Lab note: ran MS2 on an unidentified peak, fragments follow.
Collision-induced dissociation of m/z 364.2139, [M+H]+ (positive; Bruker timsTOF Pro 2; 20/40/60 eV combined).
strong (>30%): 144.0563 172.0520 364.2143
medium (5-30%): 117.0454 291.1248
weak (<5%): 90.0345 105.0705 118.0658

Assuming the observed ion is [M+H]+, M is 364.2139 - 1.0073 = 363.2066 Da.
At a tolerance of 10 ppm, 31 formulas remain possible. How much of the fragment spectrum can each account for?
C18H26FN5O2 -1.2 ppm, 94%
C21H25N5O +2.0 ppm, 100%
C19H30N3O2P -2.6 ppm, 100%
C20H29NO5 +5.6 ppm, 94%
C18H29N5OS -7.3 ppm, 94%
Candidate C21H25N5O preferred (+2.0 ppm, RDBE 12); candidates such as C19H30N3O2P achieve the same coverage only with more heteroatom kinds.
Observed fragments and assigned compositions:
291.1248 C17H15N4O+, loss of C4H11N
172.0520 C9H6N3O+, loss of C12H20N2
144.0563 C8H6N3+, loss of C13H20N2O
90.0345 C6H4N+, loss of C15H22N4O
Substructure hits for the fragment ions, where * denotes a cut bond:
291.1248 *Cc1ccccc1CNC(=O)c1ccc(-c2ncn[nH]2)cc1
172.0520 *C(=O)c1ccc(-c2ncn[nH]2)cc1
144.0563 *c1ccc(-c2ncn[nH]2)cc1
We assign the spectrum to N-[(2-{[methyl(propan-2-yl)amino]methyl}phenyl)methyl]-4-(1H-1,2,4-triazol-5-yl)benzamide, formula C21H25N5O, SMILES N(Cc1ccccc1CN(C)C(C)C)C(=O)c1ccc(-c2ncn[nH]2)cc1.
